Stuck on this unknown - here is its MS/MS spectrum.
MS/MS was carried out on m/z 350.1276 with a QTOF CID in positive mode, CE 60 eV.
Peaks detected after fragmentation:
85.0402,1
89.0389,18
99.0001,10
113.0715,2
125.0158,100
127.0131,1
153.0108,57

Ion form [M+H]+; neutral M computed as 350.1276 - 1.0073 = 349.1203.
Taking C17H20ClN3O3 from the 82 candidates at 10 ppm (+2.9 ppm error, RDBE 9).
Diagnostic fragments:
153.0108 C8H6ClO+, loss of C9H15N3O2
125.0158 C7H6Cl+, loss of C10H15N3O3; chlorobenzyl
89.0389 C7H5+, loss of C10H16ClN3O3
Observed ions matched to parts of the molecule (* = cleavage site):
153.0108 *C(=O)c1cccc(C)c1Cl
125.0158 *c1cccc(C)c1Cl
89.0389 *c1cccc(C)c1*
The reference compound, CCn1cc(OC2COCC2NC(=O)c2cccc(C)c2Cl)cn1, has the formula C17H20ClN3O3.
